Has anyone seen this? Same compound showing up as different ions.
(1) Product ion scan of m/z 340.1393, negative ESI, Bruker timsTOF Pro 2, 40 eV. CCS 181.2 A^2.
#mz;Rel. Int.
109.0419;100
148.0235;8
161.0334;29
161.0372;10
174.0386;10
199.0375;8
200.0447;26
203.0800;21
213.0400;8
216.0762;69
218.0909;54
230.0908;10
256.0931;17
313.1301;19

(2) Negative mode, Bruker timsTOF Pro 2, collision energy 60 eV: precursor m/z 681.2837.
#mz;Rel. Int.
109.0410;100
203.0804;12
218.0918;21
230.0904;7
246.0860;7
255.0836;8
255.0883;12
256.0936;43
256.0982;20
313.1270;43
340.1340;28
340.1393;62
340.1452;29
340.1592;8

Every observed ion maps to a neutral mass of 341.1466 from 340.1393 as [M-H]-, 341.1455 from 681.2837 as [2M-H]-.
Q: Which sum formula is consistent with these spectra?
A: C15H18F3N5O
Q: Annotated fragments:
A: from the [M-H]- precursor, 230.0908 C10H11F3N3-; 218.0909 C9H11F3N3-; 203.0800 C9H10F3N2-; 161.0334 C6H4F3N2-; 109.0419 C5H5N2O-
Q: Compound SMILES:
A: c1(C2CC2)nnc(CN2CCCC(c3cc(C(F)(F)F)[nH]n3)C2)o1
